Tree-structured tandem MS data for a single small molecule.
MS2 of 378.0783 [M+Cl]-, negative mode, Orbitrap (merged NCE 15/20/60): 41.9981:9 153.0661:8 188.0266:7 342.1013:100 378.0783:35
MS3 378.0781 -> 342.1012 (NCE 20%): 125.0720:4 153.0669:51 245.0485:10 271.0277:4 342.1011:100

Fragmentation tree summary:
C18H18Cl2N3O2- -(ClH)-> C18H17ClN3O2-
formula	C18H18ClN3O2
smiles	O=C(CNC(=O)c1cncc(-c2ccc(Cl)cc2)c1)NCC1CC1
name	2-{[5-(4-chlorophenyl)pyridin-3-yl]formamido}-N-(cyclopropylmethyl)acetamide
